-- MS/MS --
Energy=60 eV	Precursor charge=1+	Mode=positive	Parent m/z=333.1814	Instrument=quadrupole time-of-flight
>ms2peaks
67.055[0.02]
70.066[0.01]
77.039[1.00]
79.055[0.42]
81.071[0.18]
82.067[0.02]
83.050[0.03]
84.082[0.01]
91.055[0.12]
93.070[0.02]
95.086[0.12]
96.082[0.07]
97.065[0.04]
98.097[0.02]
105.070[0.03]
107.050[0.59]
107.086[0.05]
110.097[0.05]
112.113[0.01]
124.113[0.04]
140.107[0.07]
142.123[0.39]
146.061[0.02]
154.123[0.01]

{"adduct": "[M+H]+", "formula": "C18H24N2O4", "groups": "amide, benzene ring, piperidine", "smiles": "C(=O)(COc1ccccc1)NCC(=O)N1CCCC2(CCOC2)C1"}
